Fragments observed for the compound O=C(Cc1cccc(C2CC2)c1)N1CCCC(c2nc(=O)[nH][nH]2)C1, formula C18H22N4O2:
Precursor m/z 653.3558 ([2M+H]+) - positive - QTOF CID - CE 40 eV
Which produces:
strong (>30%): 327.182
medium (5-30%): 169.109
weak (<5%): 131.084
